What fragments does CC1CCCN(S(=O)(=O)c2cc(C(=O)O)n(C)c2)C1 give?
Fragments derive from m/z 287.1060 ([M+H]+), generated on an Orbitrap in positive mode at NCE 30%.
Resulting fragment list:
SMALL PEAKS: [108.0444,99.1042,84.0807]
MID-SIZE PEAKS: [287.1065,140.0343,98.0964]
BIG PEAKS: [188.0014]
